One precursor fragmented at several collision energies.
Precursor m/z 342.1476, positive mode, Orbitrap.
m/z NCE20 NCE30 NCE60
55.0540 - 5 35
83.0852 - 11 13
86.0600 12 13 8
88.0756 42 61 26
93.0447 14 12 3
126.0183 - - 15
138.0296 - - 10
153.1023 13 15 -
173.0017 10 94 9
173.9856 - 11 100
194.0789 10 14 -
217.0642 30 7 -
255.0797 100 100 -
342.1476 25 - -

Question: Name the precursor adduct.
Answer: [M+H]+
Question: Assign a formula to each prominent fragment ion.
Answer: 255.0797 C11H15N2O3S+, 217.0642 C8H13N2O3S+, 173.0017 C5H5N2O3S+, 93.0447 C5H5N2+, 88.0756 C4H10NO+, 86.0600 C4H8NO+, 83.0852 C6H11+, 55.0540 C4H7+
Question: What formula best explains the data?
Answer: C15H23N3O4S
Question: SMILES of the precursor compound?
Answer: O=C(NC1CCCCC1)c1cc(S(=O)(=O)N2CCOCC2)c[nH]1
